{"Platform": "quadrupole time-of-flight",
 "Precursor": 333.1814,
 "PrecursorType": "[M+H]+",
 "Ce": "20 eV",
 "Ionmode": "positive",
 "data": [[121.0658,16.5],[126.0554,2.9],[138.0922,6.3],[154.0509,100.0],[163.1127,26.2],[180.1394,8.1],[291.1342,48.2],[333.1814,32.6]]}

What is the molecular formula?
C18H24N2O4
For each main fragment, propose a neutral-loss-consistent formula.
291.1342 C15H19N2O4+; 163.1127 C11H15O+; 154.0509 C7H8NO3+
How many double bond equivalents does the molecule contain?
8
What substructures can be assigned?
amide; imide; benzene ring
Putative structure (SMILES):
C(=O)(CCN1C(=O)CCC1=O)NCCc1ccc(OC(C)C)cc1
